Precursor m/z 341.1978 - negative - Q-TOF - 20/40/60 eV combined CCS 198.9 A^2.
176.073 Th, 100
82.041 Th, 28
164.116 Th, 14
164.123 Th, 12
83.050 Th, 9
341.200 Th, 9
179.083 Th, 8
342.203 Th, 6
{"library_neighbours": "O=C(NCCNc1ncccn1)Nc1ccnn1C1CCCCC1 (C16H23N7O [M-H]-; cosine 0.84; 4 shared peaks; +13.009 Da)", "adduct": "[M-H]-", "formula": "C19H26N4O2", "precursor_ion": "C19H25N4O2-", "smiles": "O=C(Nc1ccnn1C1CCCCC1)NC(CO)Cc1ccccc1"}
